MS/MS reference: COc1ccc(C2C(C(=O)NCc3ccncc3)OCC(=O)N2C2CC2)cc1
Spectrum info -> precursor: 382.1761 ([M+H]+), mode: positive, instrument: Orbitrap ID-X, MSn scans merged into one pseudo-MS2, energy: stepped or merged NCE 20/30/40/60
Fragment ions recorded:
tall (> 30 %): 135.0552 [C7H7N2O+]; 121.0647 [C8H9O+]; 248.1280 [C14H18NO3+]; 382.1760 [C21H24N3O4+]; 190.1226 [C12H16NO+]; 93.0572 [C6H7N+]; 70.0650 [C4H8N+]; 135.0802 [C9H11O+] | medium (5–30 %): 78.0463 [C6H6+]; 297.1234 [C17H17N2O3+]; 126.0549 [C6H8NO2+]; 274.1073 [C15H16NO4+]; 98.0600 [C5H8NO+]; 109.0760 [C6H9N2+]; 325.1182 [C18H17N2O4+]; 92.0494 [C6H6N+]
